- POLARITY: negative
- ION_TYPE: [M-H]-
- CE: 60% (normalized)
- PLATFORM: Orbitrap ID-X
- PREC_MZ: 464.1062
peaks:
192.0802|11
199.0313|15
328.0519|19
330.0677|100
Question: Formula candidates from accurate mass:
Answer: C13H21F5N7O2PS (-0.1 ppm), C17H27Cl2F2NO7 (+0.5 ppm), C29H20ClNO3 (+0.7 ppm), C17H28ClF3NO4PS (+3.8 ppm), C13H18F6N7O3P (+4.7 ppm); 165 CHNOPSFCl formulas within 5 ppm
Question: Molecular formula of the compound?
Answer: C29H20ClNO3
Question: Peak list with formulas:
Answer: 330.0677 C21H13ClNO-; 328.0519 C21H11ClNO-
Question: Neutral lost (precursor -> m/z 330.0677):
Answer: C8H6O2
Question: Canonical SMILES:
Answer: C(=O)(O)c1cccc(CN2C(=O)C(=C(c3ccccc3)c3ccc(Cl)cc3)c3ccccc32)c1
